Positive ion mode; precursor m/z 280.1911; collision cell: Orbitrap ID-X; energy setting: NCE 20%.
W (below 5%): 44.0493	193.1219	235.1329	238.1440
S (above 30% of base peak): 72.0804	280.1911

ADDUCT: [M+H]+
CANDIDATE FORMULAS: C16H25NO3 (+1.4 ppm), C14H27F2NS (+2.1 ppm), C13H26FNO4 (-2.7 ppm), C11H26ClN5O (+4.4 ppm); 5 CHNOPSFCl formulas within 5 ppm
FORMULA: C16H25NO3
PRECURSOR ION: C16H26NO3+
NEUTRAL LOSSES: C2H7N (dimethylamine or ethylamine) to 235.1329
RDBE: 5
CLASS: Monoterpenoids
NAME: Moxisylyte
SMILES: CC(=O)Oc1cc(C(C)C)c(OCCN(C)C)cc1C
